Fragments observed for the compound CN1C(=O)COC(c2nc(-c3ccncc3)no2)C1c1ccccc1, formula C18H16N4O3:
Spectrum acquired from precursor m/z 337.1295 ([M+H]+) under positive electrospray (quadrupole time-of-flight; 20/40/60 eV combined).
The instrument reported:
moz:78.035 ab:3 ion:C5H4N+ | moz:91.055 ab:7 ion:C7H7+ | moz:105.045 ab:94 | moz:121.040 ab:12 | moz:132.082 ab:2 ion:C9H10N+ | moz:176.046 ab:4 ion:C8H6N3O2+ | moz:190.062 ab:2 ion:C9H8N3O2+ | moz:337.131 ab:100 ion:C18H17N4O3+
